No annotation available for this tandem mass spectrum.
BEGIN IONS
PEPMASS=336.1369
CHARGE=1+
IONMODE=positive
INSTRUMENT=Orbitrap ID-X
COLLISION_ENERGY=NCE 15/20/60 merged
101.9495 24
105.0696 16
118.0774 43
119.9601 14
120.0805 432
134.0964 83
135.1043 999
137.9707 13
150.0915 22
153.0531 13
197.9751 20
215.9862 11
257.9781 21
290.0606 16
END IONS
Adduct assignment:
[M+H]+
Which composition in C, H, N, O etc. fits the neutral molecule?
C16H21N3O3S
Please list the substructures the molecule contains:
amide; aniline nitrogen; sulfonamide; benzene ring
Give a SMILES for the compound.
N(C)C(=O)c1cc(S(=O)(=O)N(C)c2cccc(C)c2C)cn1C
